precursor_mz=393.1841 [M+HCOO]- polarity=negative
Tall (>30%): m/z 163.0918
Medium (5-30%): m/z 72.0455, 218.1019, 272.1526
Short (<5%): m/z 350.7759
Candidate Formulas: C19H25FN2O3 (+2.8 ppm), C17H27F3N2S (+3.4 ppm), C13H26FN6O2P (+5.8 ppm), C17H33O3PS (-8.3 ppm); 41 CHNOPSFCl formulas within 10 ppm
Formula: C19H25FN2O3
Smiles: CNC(=O)CC1CN(C(=O)c2ccc(F)c(CC=C(C)C)c2)CC1O
Name: rac-2-[(3R,4S)-1-[4-fluoro-3-(3-methylbut-2-en-1-yl)benzoyl]-4-hydroxypyrrolidin-3-yl]-N-methylacetamide
Instrument: Bruker timsTOF Pro 2
Collision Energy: 60 eV
Ccs: 196.7
